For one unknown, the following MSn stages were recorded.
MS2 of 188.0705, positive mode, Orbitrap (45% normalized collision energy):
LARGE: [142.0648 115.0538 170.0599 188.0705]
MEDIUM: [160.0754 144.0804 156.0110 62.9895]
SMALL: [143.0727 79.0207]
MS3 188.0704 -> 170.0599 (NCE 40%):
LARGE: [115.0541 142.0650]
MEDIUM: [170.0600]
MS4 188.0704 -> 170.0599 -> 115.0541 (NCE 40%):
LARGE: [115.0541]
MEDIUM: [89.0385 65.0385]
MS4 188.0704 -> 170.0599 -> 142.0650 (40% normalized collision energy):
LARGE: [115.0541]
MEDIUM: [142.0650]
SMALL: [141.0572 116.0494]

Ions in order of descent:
C11H10NO2+ -(H2O)-> C11H8NO+ -(C2HNO)-> C9H7+
C11H10NO2+ -(H2O)-> C11H8NO+ -(CO)-> C10H8N+
ADDUCT	[M+H]+
FORMULA	C11H9NO2
SMILES	Cc1c(C(=O)O)cnc2ccccc12
